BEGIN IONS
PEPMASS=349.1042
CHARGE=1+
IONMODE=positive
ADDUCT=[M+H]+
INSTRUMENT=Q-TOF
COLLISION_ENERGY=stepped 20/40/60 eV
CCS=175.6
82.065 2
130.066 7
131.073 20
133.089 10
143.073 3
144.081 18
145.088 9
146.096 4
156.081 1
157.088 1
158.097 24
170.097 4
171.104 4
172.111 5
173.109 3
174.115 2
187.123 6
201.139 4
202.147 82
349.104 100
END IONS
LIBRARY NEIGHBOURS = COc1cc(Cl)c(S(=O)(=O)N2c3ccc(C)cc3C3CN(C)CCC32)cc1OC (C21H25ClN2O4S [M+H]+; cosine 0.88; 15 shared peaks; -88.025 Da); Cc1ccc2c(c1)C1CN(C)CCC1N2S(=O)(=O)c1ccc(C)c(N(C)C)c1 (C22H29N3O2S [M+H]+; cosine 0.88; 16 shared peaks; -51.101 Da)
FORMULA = C17H20N2O2S2
FRAGMENTS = 202.147 C13H18N2+; 158.097 C11H12N+; 144.081 C10H10N+; 133.089 C9H11N+; 131.073 C9H9N+
SMILES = Cc1ccc2c(c1)C1CN(C)CCC1N2S(=O)(=O)c1cccs1
